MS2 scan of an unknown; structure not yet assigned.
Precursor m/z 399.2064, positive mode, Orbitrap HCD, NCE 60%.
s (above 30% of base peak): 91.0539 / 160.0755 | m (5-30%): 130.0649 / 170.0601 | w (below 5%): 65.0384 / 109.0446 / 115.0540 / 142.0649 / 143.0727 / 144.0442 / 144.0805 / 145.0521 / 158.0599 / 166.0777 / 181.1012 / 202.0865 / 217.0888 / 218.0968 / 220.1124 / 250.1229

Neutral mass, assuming [M+H]+: 399.2064 - 1.0073 = 398.1991 Da.
Accurate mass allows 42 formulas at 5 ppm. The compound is C26H26N2O2 (-0.8 ppm, 15 rings plus double bonds).
My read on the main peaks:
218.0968 C16H12N+, loss of C10H15NO2
181.1012 C14H13+, loss of C12H14N2O2
170.0601 C11H8NO+, loss of C15H19NO
160.0755 C10H10NO+, loss of C16H17NO
143.0727 C10H9N+, loss of C16H18NO2
130.0649 C9H8N+, loss of C17H19NO2; indolylmethyl (quinolinium)
91.0539 C7H7+, loss of C19H20N2O2; benzyl/tropylium
Substructure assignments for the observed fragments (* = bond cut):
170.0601 *C(=O)C(*)Cc1c[nH]c2ccccc12
143.0727 *C(*)Cc1c[nH]c2ccccc12
130.0649 *Cc1c[nH]c2ccccc12
Final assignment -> TRPM8 antagonist 2, C26H26N2O2, COC(=O)C(Cc1c[nH]c2ccccc12)N(Cc1ccccc1)Cc1ccccc1
